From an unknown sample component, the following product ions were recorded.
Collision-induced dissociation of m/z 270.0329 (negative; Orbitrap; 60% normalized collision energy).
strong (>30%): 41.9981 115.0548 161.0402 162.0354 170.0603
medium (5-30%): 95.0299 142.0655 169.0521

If [M-H]- is correct, the neutral compound is 270.0329 + 1.0073 = 271.0402 Da.
Formula: C12H11ClFNO3, -3.6 ppm, RDBE 7 (one of 15 candidates at 5 ppm).
My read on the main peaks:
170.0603 C11H8NO-, loss of CH2ClFO2
169.0521 C11H7NO-, loss of CH3ClFO2
161.0402 C10H6FO-, loss of C2H4ClNO2
95.0299 C6H4F-, loss of C6H6ClNO3
41.9981 CNO-, loss of C11H10ClFO2; cyanate
Fragment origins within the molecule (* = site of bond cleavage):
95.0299 *c1cccc(F)c1*
The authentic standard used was (2R)-1-(2-chloro-3-fluorobenzoyl)pyrrolidine-2-carboxylic acid, C12H11ClFNO3, SMILES O=C(O)C1CCCN1C(=O)c1cccc(F)c1Cl.
